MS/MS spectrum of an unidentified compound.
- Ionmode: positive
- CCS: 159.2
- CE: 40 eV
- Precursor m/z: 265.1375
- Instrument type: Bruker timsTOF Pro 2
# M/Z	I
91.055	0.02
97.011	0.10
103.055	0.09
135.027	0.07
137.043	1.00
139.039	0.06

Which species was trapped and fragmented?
[M+H]+
Composition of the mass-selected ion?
C14H21N2OS+
Main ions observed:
137.043 C8H9S+, 135.027 C8H7S+, 97.011 C5H5S+
Ion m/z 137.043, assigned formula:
C8H9S+
Formula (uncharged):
C14H20N2OS
What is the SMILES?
CC1(NC(=O)NC2CCCc3sccc32)CCC1
